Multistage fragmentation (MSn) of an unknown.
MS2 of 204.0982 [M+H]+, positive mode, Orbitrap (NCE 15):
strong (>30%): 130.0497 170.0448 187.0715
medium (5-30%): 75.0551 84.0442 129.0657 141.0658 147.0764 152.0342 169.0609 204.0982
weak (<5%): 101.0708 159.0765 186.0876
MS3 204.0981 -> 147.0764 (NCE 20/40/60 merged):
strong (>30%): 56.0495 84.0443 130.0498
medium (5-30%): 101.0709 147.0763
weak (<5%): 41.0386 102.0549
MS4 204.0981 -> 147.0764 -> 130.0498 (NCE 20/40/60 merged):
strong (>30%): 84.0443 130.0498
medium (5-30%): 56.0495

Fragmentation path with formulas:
C7H14N3O4+ -(C2H3NO)-> C5H11N2O3+ -(H3N)-> C5H8NO3+
{"formula": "C7H13N3O4", "class": "Organic acids and derivatives > Carboxylic acids and derivatives > Amino acids, peptides, and analogues", "smiles": "NCC(=O)NC(CCC(N)=O)C(=O)O", "name": "Glycyl-l-glutamine"}
